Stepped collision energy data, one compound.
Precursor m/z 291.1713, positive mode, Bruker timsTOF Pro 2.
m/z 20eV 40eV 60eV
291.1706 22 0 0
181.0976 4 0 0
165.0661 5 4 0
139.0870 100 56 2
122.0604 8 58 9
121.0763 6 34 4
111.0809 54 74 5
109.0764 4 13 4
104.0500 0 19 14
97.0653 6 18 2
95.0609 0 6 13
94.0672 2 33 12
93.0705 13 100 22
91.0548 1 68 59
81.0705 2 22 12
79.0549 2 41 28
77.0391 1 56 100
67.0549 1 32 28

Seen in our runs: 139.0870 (C7H11N2O+) tops the low-energy scan, 77.0391 (C6H5+) tops the high-energy scan.
Q: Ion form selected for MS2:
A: [M+H]+
Q: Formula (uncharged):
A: C16H22N2O3
Q: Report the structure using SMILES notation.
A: C=CC1OCCC1c1noc(CC2CCC3(CCC3)O2)n1
Q: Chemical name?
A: rac-3-[(2R,3R)-2-ethenyloxolan-3-yl]-5-({5-oxaspiro[3.4]octan-6-yl}methyl)-1,2,4-oxadiazole
